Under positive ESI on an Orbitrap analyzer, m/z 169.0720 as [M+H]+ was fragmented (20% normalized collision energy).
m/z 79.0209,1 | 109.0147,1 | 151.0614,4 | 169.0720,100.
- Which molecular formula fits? C6H8N4O2
- Proposed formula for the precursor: C6H9N4O2+
- Contained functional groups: carboxylic acid; guanidine
- SMILES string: O=C(O)C1=NC2=NCCCN2N1
